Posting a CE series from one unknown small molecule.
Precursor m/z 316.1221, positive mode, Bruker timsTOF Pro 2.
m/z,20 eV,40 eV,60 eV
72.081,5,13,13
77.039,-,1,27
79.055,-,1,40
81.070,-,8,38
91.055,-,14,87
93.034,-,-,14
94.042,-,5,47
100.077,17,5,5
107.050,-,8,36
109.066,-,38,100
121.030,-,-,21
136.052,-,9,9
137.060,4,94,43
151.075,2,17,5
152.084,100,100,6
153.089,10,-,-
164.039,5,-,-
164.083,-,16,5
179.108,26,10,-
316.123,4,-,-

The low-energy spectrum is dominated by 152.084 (C9H12O2+), the high-energy spectrum by 109.066 (C7H9O+).
So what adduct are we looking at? [M+H]+. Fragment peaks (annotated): 152.084 C9H12O2+, 151.075 C9H11O2+, 137.060 C8H9O2+, 109.066 C7H9O+, 107.050 C7H7O+, 100.077 C5H10NO+, 91.055 C7H7+, 77.039 C6H5+. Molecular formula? C14H21NO5S. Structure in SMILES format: COc1cc(C)c(S(=O)(=O)C(C)C(=O)N(C)C)cc1OC. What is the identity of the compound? 2-(4,5-dimethoxy-2-methylbenzenesulfonyl)-N,N-dimethylpropanamide.
